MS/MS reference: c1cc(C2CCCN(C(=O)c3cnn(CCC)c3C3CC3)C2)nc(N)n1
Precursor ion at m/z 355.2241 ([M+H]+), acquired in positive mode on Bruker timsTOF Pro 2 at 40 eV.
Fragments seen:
80.0500;8 [C5H6N+]
107.0610;33 [C6H7N2+]
135.0561;16 [C7H7N2O+]
149.1081;100 [C9H13N2+]
177.1030;91 [C10H13N2O+]
205.1090;5 [C10H13N4O+]
Collision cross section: 184.5
